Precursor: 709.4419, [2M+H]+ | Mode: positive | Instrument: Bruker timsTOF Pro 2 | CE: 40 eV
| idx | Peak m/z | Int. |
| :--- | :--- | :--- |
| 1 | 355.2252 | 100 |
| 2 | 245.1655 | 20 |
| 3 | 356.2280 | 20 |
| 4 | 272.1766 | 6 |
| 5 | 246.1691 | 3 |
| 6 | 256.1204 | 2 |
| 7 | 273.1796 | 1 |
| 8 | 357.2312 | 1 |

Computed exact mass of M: 354.2168
Empirical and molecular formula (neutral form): C19H26N6O
What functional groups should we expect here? amide; aniline nitrogen; benzene ring; piperidine
Propose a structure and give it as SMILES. Cc1cc(C(=O)N2CCCC(C)C2)ccc1NCc1nnnn1C1CC1
Which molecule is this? N-[(1-cyclopropyl-1H-1,2,3,4-tetrazol-5-yl)methyl]-2-methyl-4-(3-methylpiperidine-1-carbonyl)aniline
